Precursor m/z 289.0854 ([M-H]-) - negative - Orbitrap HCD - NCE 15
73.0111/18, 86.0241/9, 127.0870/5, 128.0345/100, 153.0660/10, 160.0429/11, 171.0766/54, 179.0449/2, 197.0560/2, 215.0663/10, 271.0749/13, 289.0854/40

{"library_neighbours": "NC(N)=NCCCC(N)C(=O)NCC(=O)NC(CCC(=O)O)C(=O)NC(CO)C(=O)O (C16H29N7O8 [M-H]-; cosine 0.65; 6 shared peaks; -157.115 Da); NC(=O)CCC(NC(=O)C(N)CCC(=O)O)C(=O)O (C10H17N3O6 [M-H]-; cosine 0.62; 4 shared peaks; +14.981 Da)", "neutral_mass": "290.0936", "candidate_formulas": "C12H19FN2OS2 (+1.4 ppm), C13H15N4O2P (-2.0 ppm), C14H15ClN4O (-2.6 ppm), C11H18N2O5S (-3.3 ppm); 26 CHNOPSFCl formulas within 5 ppm", "formula": "C11H18N2O5S", "fragments": "271.0749 C11H15N2O4S-; 171.0766 C7H11N2O3-; 160.0429 C6H10NO2S-; 128.0345 C5H6NO3-; 73.0111 C3H5S-", "neutral_losses": "H2O (water) to 271.0749; C5H7NO3 (pyroglutamic acid) to 160.0429", "class": "Carboxylic acids and derivatives", "groups": "carboxylic acid, amide, primary amine, thioether", "name": "gamma-Glutamyl-S-allylcysteine", "smiles": "C=CCSCC(NC(=O)CCC(N)C(=O)O)C(=O)O"}
